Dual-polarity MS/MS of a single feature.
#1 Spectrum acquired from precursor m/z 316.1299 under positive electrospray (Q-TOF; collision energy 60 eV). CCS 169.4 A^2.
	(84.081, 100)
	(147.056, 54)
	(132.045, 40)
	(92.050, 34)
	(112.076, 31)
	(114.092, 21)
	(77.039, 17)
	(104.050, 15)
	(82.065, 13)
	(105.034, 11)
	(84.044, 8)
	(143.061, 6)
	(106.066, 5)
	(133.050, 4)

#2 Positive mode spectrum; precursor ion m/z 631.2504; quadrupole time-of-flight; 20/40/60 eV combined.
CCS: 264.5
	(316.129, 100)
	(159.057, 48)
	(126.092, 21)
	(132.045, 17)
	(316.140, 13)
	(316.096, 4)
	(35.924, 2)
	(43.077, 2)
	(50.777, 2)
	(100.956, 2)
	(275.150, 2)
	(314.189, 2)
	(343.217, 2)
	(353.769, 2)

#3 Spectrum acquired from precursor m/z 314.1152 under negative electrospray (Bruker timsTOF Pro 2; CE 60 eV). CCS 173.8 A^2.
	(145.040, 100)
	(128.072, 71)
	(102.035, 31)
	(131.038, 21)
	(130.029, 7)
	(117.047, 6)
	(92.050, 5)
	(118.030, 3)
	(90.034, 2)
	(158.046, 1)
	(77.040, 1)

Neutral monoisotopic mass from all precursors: 315.1226 from 316.1299 as [M+H]+; 315.1216 from 631.2504 as [2M+H]+; 315.1225 from 314.1152 as [M-H]-.
1. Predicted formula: C16H17N3O4
2. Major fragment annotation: from the [2M+H]+ precursor, 316.129 C16H18N3O4+; 159.057 C9H7N2O+; 132.045 C8H6NO+; 126.092 C7H12NO+
3. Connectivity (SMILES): O=C(O)C1CCCCN1C(=O)Cn1ncc(=O)c2ccccc21
